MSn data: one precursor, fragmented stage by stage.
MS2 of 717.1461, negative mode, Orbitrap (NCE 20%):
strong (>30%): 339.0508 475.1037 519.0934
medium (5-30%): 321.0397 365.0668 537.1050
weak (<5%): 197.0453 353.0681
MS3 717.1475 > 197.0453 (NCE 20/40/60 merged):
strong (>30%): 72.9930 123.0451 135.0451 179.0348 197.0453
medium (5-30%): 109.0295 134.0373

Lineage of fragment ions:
C36H29O16- -(C27H20O11)-> C9H9O5-
Question: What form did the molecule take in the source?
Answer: [M-H]-
Question: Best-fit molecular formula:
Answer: C36H30O16
Question: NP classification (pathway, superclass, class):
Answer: Shikimates and Phenylpropanoids; Lignans
Question: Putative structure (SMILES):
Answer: O=C(OC(Cc1ccc(O)c(O)c1)C(=O)O)C1=Cc2cc(O)c(O)cc2C(c2ccc(O)c(O)c2)C1C(=O)OC(Cc1ccc(O)c(O)c1)C(=O)O
Question: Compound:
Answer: Rabdosiin
